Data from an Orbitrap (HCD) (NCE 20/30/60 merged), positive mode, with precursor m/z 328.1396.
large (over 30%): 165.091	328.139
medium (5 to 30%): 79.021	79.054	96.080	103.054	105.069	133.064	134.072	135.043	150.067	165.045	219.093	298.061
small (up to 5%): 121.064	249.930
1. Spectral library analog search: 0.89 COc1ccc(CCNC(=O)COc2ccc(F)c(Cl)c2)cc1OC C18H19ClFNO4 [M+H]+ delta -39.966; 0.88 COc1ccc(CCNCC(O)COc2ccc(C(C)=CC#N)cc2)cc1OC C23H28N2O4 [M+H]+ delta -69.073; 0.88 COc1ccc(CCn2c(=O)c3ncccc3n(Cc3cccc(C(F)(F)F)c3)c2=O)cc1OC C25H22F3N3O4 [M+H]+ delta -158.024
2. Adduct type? [M+H]+
3. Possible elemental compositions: C16H25NO2S2 (-1.1 ppm), C14H19F2N5S (-1.8 ppm), C12H22FNO8 (-1.9 ppm), C16H17N5O3 (-2.5 ppm), C13H26FNO3S2 (-4.6 ppm); 22 CHNOPSFCl formulas within 5 ppm
4. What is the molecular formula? C16H17N5O3
5. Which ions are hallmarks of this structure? 121.064 = methoxybenzyl
6. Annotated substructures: amide; methoxy; benzene ring; pyrimidine
7. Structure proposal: N(CCc1ccc(OC)c(OC)c1)C(=O)c1nc2ncccn2n1
